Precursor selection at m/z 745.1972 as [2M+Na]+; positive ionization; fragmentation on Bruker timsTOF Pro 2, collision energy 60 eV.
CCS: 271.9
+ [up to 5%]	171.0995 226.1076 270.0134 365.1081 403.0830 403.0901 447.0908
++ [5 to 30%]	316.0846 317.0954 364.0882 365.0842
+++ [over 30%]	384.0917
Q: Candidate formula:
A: C18H14F3N3O2
Q: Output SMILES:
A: c1cc(-n2nc(C(=O)Nc3ccc(OC(F)F)cc3)cc2C)ccc1F
